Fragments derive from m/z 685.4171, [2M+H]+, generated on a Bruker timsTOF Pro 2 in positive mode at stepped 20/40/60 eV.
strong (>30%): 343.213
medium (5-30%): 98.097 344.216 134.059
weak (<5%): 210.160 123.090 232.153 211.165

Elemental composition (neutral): C19H26N4O2. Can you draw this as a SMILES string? Cc1ccc(CC(=O)N2CCCCCC2c2noc(C(C)C)n2)cn1.
